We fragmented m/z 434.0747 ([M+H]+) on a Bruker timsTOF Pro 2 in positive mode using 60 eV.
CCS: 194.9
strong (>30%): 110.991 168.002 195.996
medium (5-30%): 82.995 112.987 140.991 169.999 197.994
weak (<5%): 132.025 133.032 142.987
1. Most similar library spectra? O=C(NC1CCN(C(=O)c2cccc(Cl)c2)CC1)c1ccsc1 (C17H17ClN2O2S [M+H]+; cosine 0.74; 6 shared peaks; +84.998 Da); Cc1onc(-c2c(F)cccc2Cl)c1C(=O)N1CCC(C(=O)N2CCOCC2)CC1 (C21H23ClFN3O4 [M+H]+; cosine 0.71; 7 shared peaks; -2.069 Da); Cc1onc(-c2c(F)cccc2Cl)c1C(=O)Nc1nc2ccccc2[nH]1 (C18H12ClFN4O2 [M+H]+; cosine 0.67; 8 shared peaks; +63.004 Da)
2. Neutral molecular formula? C20H17ClFN3O3S
3. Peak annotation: 168.002 C8H4ClFN+; 82.995 C4H3S+
4. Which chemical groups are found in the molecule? amide, benzene ring, piperazine, thiophene, aryl fluoride, aryl chloride
5. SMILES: c1(-c2noc(C)c2C(=O)N2CCN(C(=O)c3cccs3)CC2)c(F)cccc1Cl
